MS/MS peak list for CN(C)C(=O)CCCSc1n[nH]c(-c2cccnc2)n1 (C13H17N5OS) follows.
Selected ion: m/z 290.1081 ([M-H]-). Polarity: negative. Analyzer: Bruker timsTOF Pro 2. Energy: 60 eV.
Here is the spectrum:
91.0293 0.06;
103.0298 0.11;
117.0465 0.06;
120.9991 0.23;
145.0514 1.00 C7H5N4-;
148.0107 0.11;
177.0249 0.37 C7H5N4S-
